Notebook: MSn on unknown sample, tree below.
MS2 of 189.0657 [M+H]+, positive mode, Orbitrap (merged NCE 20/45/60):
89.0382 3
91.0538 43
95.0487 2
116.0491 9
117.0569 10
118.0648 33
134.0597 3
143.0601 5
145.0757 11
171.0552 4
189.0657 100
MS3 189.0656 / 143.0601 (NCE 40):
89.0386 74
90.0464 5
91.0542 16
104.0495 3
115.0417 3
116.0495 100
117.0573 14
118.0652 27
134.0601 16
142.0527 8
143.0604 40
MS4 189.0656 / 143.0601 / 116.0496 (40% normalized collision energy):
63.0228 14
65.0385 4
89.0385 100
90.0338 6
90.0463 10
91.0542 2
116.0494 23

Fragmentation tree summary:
C10H9N2O2+, minus CH2O2 gives C9H7N2+, minus CHN gives C8H6N+
Best-fit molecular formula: C10H8N2O2. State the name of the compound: 4-(1H-Imidazol-4-yl)benzoic Acid. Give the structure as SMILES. C(=O)(O)c1ccc(-c2cnc[nH]2)cc1.
